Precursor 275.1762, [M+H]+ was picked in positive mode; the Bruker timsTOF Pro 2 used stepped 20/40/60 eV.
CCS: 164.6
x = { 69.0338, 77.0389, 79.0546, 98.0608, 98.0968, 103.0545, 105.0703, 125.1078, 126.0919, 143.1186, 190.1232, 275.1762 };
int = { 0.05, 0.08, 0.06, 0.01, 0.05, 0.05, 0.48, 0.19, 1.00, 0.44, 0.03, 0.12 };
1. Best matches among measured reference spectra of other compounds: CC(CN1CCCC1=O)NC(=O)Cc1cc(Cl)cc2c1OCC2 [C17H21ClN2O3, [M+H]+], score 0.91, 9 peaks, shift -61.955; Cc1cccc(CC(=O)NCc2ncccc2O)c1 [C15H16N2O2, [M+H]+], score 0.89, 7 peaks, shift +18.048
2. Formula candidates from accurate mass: C9H22N8S (+0.4 ppm), C13H23FN2O3 (-1.3 ppm), C16H22N2O2 (+2.9 ppm), C11H22F4N2O (+7.6 ppm); 9 CHNOPSFCl formulas within 10 ppm
3. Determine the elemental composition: C16H22N2O2
4. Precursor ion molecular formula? C16H23N2O2+
5. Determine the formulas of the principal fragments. 143.1186 C7H15N2O+; 126.0919 C7H12NO+; 105.0703 C8H9+
6. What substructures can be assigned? amide; lactam; benzene ring
7. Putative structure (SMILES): Cc1cccc(CC(=O)NC(C)CN2CCCC2=O)c1
